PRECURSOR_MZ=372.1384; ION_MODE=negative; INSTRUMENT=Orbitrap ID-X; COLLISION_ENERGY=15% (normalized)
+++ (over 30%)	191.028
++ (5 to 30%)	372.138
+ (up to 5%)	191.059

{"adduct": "[M-H]-", "candidate_formulas": "C17H25F2N3S2 (-0.3 ppm), C19H23N3O3S (-0.9 ppm), C14H24ClN7OS (+1.4 ppm), C17H17F2N7O (-1.6 ppm), C14H26F3N3OS2 (-3.4 ppm); 41 CHNOPSFCl formulas within 5 ppm", "formula": "C19H23N3O3S", "fragments": "191.028 C9H7N2OS-", "groups": "amide, alcohol, thioether, benzene ring, piperidine, pyrrolidine, pyrimidine", "smiles": "O=C(CCSCc1nc(=O)c2ccccc2[nH]1)N1C2CCC1CC(O)C2"}
